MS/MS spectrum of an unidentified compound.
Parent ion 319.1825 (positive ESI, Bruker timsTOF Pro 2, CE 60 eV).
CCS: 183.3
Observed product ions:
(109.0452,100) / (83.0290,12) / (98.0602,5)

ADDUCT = [M+H]+
FORMULA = C18H23FN2O2
SMILES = CN1C(=O)CCC1C(=O)NC(c1ccc(F)cc1)C1CCCC1
